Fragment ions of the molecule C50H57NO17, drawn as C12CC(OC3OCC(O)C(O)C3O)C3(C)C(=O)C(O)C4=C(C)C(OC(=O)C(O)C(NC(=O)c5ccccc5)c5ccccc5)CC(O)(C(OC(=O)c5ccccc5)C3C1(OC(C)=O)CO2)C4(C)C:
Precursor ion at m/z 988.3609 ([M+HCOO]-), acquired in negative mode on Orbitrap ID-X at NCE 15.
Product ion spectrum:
121.029:3 238.086:4 284.092:100 326.102:8
